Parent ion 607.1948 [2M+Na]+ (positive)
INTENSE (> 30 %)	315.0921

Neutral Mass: 292.1023
Formula: C15H14F2N2O2
Instrument: Bruker timsTOF Pro 2
Collision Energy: 20 eV
Ccs: 242.8
